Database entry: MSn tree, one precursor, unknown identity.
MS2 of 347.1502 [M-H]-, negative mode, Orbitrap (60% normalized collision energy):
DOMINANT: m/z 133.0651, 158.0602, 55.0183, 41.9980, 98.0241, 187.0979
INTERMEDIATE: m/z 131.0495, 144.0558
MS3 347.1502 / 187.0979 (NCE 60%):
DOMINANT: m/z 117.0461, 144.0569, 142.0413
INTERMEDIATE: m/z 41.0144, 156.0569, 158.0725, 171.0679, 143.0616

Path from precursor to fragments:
C20H19N4O2-, minus C10H8O2 gives C10H11N4-
Which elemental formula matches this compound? C20H20N4O2. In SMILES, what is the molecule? Cn1cc(-c2ncccc2CNC(=O)CCC(=O)c2ccccc2)cn1.
